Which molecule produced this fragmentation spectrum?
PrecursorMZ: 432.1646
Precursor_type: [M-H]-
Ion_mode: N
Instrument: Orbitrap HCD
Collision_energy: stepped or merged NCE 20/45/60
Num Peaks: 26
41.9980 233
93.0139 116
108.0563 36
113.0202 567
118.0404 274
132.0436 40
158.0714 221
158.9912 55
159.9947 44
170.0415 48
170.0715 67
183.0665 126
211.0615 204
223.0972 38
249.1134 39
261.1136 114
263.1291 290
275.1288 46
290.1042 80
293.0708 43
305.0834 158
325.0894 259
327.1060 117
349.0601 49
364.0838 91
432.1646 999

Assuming [M-H]-, subtracting the adduct gives 432.1646 + 1.0073 = 433.1719 Da for the neutral.
At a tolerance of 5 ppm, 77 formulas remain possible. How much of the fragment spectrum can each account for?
C15H24FN7O7 -0.6 ppm, 85%
C24H21F2N5O +1.1 ppm, 93%
C21H22F3N5O2 -1.6 ppm, 87%
C18H28F5NO3S +2.0 ppm, 84%
Fragment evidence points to C24H21F2N5O; deviation +1.1 ppm, 16 rings plus double bonds.
Main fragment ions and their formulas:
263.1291 C16H15N4-, loss of C8H5F2NO
158.0714 C9H8N3-, loss of C15H12F2N2O
118.0404 C6H4N3-, loss of C18H16F2N2O
113.0202 C6H3F2-, loss of C18H17N5O
41.9980 CNO-, loss of C23H20F2N4; cyanate
What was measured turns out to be O=C(c1cc(F)ccc1F)N1CCC2(C1)Nc1cccnc1N=C2NCc1ccccc1, i.e. C24H21F2N5O.
